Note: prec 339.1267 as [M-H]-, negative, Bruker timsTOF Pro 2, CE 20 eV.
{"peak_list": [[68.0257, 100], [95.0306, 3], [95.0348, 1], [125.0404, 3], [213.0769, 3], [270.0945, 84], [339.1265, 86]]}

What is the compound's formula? C18H17FN4O2. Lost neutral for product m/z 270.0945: C2H3N3. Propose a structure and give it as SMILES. COc1ccc(F)cc1C(=O)NC(Cn1cncn1)c1ccccc1.
